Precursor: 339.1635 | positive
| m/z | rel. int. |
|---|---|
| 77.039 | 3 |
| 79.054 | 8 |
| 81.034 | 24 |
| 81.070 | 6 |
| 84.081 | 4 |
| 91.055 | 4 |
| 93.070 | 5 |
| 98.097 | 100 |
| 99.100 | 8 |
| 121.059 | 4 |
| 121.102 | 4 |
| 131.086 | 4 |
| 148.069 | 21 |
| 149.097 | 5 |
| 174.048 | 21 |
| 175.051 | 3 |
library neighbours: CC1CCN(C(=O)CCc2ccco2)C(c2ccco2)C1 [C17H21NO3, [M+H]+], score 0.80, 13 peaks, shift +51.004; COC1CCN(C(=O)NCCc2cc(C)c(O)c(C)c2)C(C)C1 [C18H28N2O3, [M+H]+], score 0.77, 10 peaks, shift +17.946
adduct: [M+H]+
formula: C16H20F2N4O2
rdbe: 8
smiles: c1nn(CC(F)F)cc1NC(=O)N1CCCCCC1c1ccco1
instrument: Bruker timsTOF Pro 2
collision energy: 40 eV
ccs: 177.3
